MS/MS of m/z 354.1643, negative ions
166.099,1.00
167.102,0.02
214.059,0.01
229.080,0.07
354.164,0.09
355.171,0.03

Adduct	[M-H]-
Formula	C20H25N3OS
Precursor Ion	C20H24N3OS-
Smiles	Cc1sc(NC(=O)CCC2CCNC2)nc1-c1ccc2c(c1)CCC2
Instrument	Bruker timsTOF Pro 2
Collision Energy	40 eV
Ccs	213.5
